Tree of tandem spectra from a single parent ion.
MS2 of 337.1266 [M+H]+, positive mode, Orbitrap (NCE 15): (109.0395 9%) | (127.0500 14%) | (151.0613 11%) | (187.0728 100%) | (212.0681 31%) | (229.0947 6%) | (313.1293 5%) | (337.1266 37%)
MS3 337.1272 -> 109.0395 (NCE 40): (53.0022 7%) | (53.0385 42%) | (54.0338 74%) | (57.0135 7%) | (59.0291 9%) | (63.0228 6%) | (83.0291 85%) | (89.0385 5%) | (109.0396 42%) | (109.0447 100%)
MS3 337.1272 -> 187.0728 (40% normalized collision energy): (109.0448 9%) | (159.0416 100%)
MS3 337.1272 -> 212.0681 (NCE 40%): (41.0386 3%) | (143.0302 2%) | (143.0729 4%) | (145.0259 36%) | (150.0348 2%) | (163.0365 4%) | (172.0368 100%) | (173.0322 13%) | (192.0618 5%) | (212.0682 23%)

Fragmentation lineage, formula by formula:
C16H16F3N4O+ -(C11H11F3N2)-> C5H5N2O+
C16H16F3N4O+ -(C6H6N4O)-> C10H10F3+
Question: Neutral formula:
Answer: C16H15F3N4O
Question: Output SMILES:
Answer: Cc1cc(-c2nc(C(C)(C)c3cccc(C(F)(F)F)c3)no2)n[nH]1
